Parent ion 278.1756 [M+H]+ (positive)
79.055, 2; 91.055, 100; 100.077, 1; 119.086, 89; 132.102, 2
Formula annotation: C16H23NO3. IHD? 6. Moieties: amide; methoxy; benzene ring; pyrrolidine. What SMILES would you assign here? C1(OC)CN(C(=O)C(C)(C)c2ccccc2)CC1OC. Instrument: Bruker timsTOF Pro 2. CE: 40 eV. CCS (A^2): 162.7.
